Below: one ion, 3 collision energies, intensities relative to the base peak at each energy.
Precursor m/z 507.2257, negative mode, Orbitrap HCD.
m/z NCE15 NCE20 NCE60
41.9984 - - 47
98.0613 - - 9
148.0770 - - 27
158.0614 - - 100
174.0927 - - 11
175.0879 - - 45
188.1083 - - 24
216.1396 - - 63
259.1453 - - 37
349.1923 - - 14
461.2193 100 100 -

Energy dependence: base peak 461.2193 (C26H29N4O4-) at low CE -> 158.0614 (C10H8NO-) at high CE.
adduct	[M+HCOO]-
fragments	461.2193 C26H29N4O4-, 349.1923 C22H25N2O2-, 259.1453 C15H19N2O2-, 216.1396 C14H18NO-, 188.1083 C12H14NO-, 175.0879 C10H11N2O-, 174.0927 C11H12NO-, 158.0614 C10H8NO-
formula	C26H30N4O4
smiles	Cc1cc(C)cc(C(=O)N2CCCC(C(=O)NCc3cccc(C4(C)NC(=O)NC4=O)c3)C2)c1
